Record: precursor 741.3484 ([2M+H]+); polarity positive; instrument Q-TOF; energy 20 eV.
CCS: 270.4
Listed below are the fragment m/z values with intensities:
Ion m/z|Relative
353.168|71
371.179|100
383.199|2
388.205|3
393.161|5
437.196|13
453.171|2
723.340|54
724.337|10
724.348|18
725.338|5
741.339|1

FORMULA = C21H26N2O2S
FRAGMENTS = 371.179 C21H27N2O2S+
